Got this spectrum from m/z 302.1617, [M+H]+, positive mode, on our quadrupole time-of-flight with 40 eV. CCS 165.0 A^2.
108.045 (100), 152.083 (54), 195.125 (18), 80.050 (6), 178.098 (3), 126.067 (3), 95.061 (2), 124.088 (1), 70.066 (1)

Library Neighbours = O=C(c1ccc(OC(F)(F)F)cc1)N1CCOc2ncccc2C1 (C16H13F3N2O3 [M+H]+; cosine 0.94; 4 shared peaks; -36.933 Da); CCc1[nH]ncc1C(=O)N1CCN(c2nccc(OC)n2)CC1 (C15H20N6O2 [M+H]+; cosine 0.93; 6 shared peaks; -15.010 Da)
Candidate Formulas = C15H19N5O2 (+1.8 ppm), C15H27NOS2 (+3.4 ppm), C14H24ClN3O2 (-4.3 ppm), C12H25F2NO3S (+7.0 ppm), C8H24N5O5P (+9.7 ppm); 23 CHNOPSFCl formulas within 10 ppm
Formula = C15H19N5O2
Fragments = 195.125 C9H15N4O+, 178.098 C9H12N3O+, 152.083 C7H10N3O+, 108.045 C6H6NO+, 80.050 C5H6N+
Smiles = COc1ccnc(N2CCN(C(=O)c3c[nH]cc3C)CC2)n1
